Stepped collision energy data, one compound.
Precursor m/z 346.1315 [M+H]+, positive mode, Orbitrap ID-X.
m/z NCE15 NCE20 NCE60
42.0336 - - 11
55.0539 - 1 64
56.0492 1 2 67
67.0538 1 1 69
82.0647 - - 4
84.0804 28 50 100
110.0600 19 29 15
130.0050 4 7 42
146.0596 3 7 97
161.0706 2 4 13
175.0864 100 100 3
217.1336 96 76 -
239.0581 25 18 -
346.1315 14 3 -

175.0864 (C10H11N2O+) dominates at low energy and 84.0804 (C5H10N+) at high energy.
Give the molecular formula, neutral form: C18H20ClN3O2. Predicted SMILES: Cc1cccc(NC(=O)N2CCC(Oc3ccc(Cl)cn3)CC2)c1.
